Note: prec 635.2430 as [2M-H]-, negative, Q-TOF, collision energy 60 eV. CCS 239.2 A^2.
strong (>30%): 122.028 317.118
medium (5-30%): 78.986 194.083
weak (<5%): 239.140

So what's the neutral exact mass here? 318.1249. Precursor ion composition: C26H43N4O10S2-. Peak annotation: 317.118 C13H21N2O5S-; 122.028 C3H8NO2S-; 78.986 CH3O2S-. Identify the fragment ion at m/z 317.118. C13H21N2O5S-. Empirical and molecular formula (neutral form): C13H22N2O5S. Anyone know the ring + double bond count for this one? 4. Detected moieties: carboxylic acid; amide; sulfonamide; piperidine. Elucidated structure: CCN(C1CCN(C(=O)C2CC2C(=O)O)CC1)S(C)(=O)=O.
